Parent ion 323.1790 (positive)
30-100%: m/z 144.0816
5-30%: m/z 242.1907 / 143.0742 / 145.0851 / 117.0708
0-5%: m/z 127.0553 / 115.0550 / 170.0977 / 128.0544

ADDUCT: [M+H]+
FORMULA: C17H26N2O2S
RDBE: 6
SMILES: CCCC(CCC)S(=O)(=O)NCCc1c[nH]c2ccccc12
INSTRUMENT: Bruker timsTOF Pro 2
COLLISION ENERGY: stepped 20/40/60 eV
CCS: 184.2
